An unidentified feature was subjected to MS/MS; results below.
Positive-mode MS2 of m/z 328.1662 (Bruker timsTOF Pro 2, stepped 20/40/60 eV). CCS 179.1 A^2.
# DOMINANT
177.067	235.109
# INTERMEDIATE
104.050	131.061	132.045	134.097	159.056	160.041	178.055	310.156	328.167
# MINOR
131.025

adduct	[M+H]+
formula	C18H21N3O3
groups	amide, lactam, aniline nitrogen, benzene ring, furan
smiles	CC(CNc1ccccc1)NC(=O)c1coc2c1C(=O)NCCC2
name	4-oxo-N-[1-(phenylamino)propan-2-yl]-4H,5H,6H,7H,8H-furo[3,2-c]azepine-3-carboxamide
